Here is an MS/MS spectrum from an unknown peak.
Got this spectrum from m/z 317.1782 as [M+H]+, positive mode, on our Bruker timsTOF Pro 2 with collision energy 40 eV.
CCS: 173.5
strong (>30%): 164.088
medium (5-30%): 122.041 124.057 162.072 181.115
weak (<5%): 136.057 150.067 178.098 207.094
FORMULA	C17H21FN4O
SMILES	N#CC1(CNC(=O)NC2CCN(c3ccccc3F)C2)CCC1
NAME	3-[(1-cyanocyclobutyl)methyl]-1-[1-(2-fluorophenyl)pyrrolidin-3-yl]urea
